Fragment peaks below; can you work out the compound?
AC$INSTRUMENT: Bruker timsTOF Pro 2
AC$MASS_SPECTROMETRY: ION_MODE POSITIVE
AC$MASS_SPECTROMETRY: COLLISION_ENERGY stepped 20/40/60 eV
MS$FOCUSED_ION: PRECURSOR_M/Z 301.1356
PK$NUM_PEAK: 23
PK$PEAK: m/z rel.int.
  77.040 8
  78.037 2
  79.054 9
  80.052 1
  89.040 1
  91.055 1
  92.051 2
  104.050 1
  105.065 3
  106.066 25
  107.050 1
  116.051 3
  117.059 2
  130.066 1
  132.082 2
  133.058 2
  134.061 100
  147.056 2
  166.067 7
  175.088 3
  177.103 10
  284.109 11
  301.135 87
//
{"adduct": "[M+H]+", "precursor_ion": "C17H18FN2O2+", "neutral_losses": "H3N (ammonia) to 284.109", "formula": "C17H17FN2O2", "smiles": "NC(=O)c1cccc(CN2CCOc3cccc(F)c3C2)c1", "name": "3-[(6-fluoro-2,3,4,5-tetrahydro-1,4-benzoxazepin-4-yl)methyl]benzamide"}
